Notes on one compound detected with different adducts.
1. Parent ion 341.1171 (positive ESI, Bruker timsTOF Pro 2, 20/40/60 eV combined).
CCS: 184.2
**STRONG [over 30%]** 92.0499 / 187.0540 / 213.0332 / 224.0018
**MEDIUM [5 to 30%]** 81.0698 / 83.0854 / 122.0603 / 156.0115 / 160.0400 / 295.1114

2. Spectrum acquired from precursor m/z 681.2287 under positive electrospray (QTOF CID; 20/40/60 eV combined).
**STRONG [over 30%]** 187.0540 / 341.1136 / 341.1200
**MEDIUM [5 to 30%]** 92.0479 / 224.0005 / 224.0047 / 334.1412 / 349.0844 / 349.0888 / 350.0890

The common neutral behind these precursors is 340.1098 from 341.1171 as [M+H]+, 340.1107 from 681.2287 as [2M+H]+.
Question: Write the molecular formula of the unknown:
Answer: C15H20N2O5S
Question: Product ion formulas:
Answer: from the [M+H]+ precursor, 224.0018 C9H6NO4S+, 213.0332 C8H9N2O3S+, 156.0115 C6H6NO2S+, 92.0499 C6H6N+, 81.0698 C6H9+
Question: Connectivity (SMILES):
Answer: C(=O)(Nc1cccc(S(=O)(=O)NC)c1)C(C(=O)O)C1CCCC1
Question: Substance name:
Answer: 2-cyclopentyl-2-{[3-(methylsulfamoyl)phenyl]carbamoyl}acetic acid
